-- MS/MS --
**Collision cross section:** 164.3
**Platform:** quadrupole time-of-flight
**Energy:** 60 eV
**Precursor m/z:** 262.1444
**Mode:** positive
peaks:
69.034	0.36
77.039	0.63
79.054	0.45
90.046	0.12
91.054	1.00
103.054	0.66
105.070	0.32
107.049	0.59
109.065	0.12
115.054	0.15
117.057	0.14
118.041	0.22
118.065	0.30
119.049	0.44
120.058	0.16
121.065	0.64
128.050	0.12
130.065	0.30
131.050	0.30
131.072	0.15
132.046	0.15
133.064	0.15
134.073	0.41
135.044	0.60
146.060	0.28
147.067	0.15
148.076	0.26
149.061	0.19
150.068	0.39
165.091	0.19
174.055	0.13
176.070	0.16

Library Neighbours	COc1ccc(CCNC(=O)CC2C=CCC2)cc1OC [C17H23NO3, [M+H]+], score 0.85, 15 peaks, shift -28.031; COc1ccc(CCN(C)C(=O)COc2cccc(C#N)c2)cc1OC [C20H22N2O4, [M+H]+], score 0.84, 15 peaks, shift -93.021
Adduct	[M+H]+
Formula	C15H19NO3
Smiles	COc1cc2c(cc1OC)CN(C(=O)C1CC1)CC2
